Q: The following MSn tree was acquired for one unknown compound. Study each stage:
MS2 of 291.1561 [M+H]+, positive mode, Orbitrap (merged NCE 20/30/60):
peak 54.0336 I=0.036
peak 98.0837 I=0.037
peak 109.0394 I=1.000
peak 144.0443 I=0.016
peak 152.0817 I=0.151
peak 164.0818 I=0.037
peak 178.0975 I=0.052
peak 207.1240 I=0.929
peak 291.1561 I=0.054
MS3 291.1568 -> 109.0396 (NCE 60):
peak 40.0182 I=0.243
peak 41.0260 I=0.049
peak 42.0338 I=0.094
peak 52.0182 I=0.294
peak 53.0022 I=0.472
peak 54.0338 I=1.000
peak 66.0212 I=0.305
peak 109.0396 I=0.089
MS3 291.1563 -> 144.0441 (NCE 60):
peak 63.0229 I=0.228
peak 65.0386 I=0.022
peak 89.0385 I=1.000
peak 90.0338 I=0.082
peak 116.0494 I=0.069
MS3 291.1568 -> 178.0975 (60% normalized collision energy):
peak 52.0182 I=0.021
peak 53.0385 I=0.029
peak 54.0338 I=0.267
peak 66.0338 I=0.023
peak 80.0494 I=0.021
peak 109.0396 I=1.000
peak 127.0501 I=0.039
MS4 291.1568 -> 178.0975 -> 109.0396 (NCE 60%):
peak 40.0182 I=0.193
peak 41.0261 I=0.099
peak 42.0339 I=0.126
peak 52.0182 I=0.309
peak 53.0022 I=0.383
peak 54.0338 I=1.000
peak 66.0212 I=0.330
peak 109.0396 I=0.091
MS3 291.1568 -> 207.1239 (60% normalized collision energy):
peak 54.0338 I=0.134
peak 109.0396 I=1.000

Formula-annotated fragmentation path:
C13H19N6O2+ -(C8H14N4O)-> C5H5N2O+
C13H19N6O2+ -(C4H7N3O)-> C9H12N3O+ -(C4H7N)-> C5H5N2O+
C13H19N6O2+ -(C3H4N2O)-> C10H15N4O+
Elemental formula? C13H18N6O2
Best-matching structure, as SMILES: Cc1nc(CN2CCN(C(=O)c3ccnn3C)CC2)no1
